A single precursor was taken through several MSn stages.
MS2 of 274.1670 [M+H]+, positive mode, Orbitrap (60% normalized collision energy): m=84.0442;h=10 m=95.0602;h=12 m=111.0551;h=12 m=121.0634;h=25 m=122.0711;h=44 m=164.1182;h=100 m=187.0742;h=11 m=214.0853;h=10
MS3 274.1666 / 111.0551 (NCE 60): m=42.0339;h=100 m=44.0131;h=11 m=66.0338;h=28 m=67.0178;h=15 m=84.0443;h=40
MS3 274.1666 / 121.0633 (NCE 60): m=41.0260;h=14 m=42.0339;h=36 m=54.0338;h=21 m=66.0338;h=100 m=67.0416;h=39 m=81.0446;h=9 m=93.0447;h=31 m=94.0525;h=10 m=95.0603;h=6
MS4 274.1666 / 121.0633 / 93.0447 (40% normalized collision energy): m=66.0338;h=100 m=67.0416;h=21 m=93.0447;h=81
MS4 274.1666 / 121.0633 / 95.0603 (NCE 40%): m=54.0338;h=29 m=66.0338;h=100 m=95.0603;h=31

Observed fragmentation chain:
C14H20N5O+, minus C9H13N3 gives C5H7N2O+
C14H20N5O+, minus C8H13N2O gives C6H7N3+, minus CH2N gives C5H5N2+
C14H20N5O+, minus C8H13N2O gives C6H7N3+, minus CN gives C5H7N2+
Best-fit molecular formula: C14H19N5O. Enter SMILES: Cc1cc(=O)[nH]c(CNc2cc(CC(C)C)ncn2)n1.
